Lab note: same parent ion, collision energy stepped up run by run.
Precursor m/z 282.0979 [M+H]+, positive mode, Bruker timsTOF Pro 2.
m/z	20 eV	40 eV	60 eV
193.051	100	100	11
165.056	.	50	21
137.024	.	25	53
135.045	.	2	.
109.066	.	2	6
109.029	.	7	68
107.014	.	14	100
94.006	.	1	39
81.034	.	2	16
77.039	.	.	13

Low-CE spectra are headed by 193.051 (C10H9O4+); high-CE spectra are headed by 107.014 (C6H3O2+).
formula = C13H15NO6
smiles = COc1cc(C(=O)NCCC(=O)O)cc2c1OCCO2
